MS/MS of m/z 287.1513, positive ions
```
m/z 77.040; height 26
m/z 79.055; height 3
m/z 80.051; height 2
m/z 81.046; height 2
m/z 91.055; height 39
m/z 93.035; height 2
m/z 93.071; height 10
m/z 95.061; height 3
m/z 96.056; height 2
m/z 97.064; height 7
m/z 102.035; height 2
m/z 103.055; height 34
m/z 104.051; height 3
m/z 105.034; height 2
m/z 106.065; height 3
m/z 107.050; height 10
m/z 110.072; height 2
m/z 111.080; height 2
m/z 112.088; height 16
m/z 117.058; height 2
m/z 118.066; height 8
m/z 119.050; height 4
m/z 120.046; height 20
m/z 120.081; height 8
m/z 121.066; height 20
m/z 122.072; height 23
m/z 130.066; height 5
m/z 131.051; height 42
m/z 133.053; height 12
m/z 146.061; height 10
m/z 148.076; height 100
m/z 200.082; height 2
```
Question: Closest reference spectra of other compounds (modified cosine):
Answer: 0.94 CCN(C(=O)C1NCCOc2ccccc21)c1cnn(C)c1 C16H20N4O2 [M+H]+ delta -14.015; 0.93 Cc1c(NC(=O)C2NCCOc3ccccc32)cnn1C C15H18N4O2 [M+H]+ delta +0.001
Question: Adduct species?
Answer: [M+H]+
Question: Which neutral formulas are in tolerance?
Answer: C9H24Cl2N6 (+0.3 ppm), C12H19FN4O3 (-0.3 ppm), C15H18N4O2 (+3.7 ppm), C12H22N4O2S (-8.1 ppm), C10H18F4N4O (+8.2 ppm); 23 CHNOPSFCl formulas within 10 ppm
Question: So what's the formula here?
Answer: C15H18N4O2
Question: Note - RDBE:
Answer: 9
Question: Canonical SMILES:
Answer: Cc1cc(NC(=O)C2NCCOc3ccccc32)nn1C
Question: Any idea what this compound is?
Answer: N-(1,5-dimethyl-1H-pyrazol-3-yl)-2,3,4,5-tetrahydro-1,4-benzoxazepine-5-carboxamide
Question: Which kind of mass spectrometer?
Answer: Bruker timsTOF Pro 2
Question: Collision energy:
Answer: 60 eV
Question: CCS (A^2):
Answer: 168.3
